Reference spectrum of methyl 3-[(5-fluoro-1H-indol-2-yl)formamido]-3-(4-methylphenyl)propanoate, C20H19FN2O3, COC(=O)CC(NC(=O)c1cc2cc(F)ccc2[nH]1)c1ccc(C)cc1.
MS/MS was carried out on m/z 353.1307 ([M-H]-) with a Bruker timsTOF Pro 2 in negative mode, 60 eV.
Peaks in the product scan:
+++, over 30% at m/z 134.0411.
++, 5 to 30% at m/z 114.0345, 159.0366.
+, up to 5% at m/z 133.0330.
Ion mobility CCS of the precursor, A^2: 191.9
